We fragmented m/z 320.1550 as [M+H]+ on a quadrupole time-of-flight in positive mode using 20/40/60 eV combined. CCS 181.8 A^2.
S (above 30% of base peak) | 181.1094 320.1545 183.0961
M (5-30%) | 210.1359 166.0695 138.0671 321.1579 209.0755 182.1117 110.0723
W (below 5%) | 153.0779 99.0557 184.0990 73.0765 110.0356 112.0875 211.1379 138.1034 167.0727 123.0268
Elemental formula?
C15H21N5OS
What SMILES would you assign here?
CCn1cc(NC(=O)NCCN2CCc3sccc3C2)cn1
